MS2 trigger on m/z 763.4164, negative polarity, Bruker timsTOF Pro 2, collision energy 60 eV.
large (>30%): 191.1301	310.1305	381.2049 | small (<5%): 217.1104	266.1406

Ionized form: [2M-H]-
Empirical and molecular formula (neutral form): C20H26N6O2
Determine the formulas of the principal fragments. 381.2049 C20H25N6O2-; 310.1305 C16H16N5O2-; 191.1301 C10H15N4-
Structure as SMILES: O=C(c1c[nH]c(C(=O)N2CCCC2)c1)N1CCCC(c2n[nH]c(C3CC3)n2)C1
